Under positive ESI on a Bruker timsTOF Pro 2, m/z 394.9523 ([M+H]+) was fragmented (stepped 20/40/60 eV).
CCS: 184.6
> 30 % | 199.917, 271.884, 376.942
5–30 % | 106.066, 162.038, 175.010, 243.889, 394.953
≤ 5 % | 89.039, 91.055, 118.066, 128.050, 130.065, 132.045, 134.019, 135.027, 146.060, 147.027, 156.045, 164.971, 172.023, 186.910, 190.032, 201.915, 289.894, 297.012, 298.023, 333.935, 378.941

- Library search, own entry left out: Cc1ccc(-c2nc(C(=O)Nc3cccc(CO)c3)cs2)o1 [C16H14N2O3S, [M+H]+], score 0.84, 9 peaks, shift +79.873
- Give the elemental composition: C15H11BrN2O2S2
- Major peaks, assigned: 376.942 C15H10BrN2OS2+, 271.884 C8H3BrNOS2+, 106.066 C7H8N+
- What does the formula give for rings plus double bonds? 11
- Which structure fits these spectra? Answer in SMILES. O=C(Nc1cccc(CO)c1)c1csc(-c2cc(Br)cs2)n1
